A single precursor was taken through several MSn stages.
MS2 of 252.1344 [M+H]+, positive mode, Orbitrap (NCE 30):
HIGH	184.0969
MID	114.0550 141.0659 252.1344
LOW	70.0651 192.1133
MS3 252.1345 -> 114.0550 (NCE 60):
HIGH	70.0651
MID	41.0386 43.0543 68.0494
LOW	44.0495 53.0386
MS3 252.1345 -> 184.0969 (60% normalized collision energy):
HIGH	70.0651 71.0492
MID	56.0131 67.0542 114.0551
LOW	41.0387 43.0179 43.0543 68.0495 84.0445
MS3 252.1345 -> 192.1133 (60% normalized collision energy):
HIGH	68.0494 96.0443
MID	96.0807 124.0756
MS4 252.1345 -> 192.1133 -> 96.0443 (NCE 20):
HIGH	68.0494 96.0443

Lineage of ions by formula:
C12H18N3O3+ -(C7H10N2O)-> C5H8NO2+
C12H18N3O3+ -(C3H4N2)-> C9H14NO3+
C12H18N3O3+ -(C2H4O2)-> C10H14N3O+ -(C5H8N2)-> C5H6NO+
Which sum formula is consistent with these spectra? C12H17N3O3
Putative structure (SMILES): O=C(O)CC1CCCN1C(=O)CCn1ccnc1
